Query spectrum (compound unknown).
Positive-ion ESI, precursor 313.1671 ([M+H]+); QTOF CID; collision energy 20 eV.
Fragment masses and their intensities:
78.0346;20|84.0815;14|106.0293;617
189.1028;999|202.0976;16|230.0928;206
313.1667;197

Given [M+H]+, one obtains M = 313.1671 - 1.0073 = 312.1598 Da.
30 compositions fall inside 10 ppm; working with C17H20N4O2 (+3.8 ppm; RDBE 10).
Consistent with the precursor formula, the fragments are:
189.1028 C11H13N2O+, loss of C6H8N2O
106.0293 C6H4NO+, loss of C11H17N3O
Structure: c1cncc(C(=O)N2CCCCC2c2nnc(C3CCC3)o2)c1 (C17H20N4O2).
